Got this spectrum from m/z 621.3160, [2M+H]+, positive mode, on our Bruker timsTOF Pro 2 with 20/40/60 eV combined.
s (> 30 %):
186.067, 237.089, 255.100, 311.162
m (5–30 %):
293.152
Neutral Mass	310.1542
Formula	C16H18N6O
Fragments	311.162 C16H19N6O+; 293.152 C16H17N6+; 255.100 C12H11N6O+; 237.089 C12H9N6+; 186.067 C10H8N3O+
Smiles	n1[nH]ccc1-c1ccccc1NC(=O)c1ncn(C(C)(C)C)n1
